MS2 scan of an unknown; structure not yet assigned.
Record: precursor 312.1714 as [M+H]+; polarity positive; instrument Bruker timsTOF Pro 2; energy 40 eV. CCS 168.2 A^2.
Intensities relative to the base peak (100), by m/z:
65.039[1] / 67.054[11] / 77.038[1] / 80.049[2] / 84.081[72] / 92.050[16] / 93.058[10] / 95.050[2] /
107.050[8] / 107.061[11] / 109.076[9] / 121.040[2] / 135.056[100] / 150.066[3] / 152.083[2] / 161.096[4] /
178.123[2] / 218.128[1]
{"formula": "C18H21N3O2", "groups": "urea; benzene ring; pyridine", "smiles": "O=C(NCc1cccnc1)NC1CCCC1Oc1ccccc1"}
